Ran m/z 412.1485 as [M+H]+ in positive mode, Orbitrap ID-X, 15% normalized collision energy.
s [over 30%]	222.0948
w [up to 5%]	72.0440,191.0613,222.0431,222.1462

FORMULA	C22H22FN3O2S
SMILES	O=C(NCCOc1ccc(-c2ccc(F)cc2)nn1)C1(c2cccs2)CCCC1
